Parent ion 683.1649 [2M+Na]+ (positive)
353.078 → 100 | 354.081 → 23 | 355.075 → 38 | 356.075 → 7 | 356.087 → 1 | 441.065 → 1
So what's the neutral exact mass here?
330.0884
What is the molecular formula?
C16H15ClN4O2
Instrument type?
Bruker timsTOF Pro 2
Which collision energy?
20 eV
Collision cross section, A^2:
250.9
